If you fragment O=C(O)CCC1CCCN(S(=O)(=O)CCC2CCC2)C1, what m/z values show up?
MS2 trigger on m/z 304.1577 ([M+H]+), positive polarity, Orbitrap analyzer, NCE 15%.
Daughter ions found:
HIGH (over 30%): 140.107 [C8H14NO+] 286.147 [C14H24NO3S+] | MID (5 to 30%): 55.054 [C4H7+] 222.185 304.158 [C14H26NO4S+] | LOW (up to 5%): 83.085 [C6H11+] 158.117 [C8H16NO2+] 242.121 [C12H20NO2S+]
